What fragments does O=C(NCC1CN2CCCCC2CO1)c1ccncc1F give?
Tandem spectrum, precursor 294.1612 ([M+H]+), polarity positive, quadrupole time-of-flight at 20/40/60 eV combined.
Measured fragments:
79.0546:3 | 81.0705:2 | 84.0812:2 | 96.0248:9 | 96.0813:3 | 98.0968:4 | 110.0970:3 | 124.0199:25 | 126.1284:5 | 128.1075:5
136.1124:3 | 140.1072:3 | 152.1074:2 | 154.1233:32 | 294.1618:100
CCS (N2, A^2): 171.6
